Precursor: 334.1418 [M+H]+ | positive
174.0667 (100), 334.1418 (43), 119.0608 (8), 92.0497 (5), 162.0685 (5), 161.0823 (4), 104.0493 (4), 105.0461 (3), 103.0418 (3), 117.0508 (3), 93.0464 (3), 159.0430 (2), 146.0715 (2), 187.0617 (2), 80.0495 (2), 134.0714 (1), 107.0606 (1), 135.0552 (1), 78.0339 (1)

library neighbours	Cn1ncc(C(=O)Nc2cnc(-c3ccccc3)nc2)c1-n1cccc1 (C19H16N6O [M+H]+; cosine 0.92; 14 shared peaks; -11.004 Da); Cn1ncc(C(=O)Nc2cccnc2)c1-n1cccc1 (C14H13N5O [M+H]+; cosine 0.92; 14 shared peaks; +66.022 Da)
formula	C17H15N7O
fragments	174.0667 C9H8N3O+, 162.0685 C8H8N3O+, 161.0823 C8H9N4+, 104.0493 C7H6N+, 92.0497 C6H6N+
groups	amide, benzene ring, pyrazole
smiles	Cn1ncc(C(=O)Nc2ccc(-c3nnc[nH]3)cc2)c1-n1cccc1
instrument	Bruker timsTOF Pro 2
collision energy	stepped 20/40/60 eV
ccs	186.3
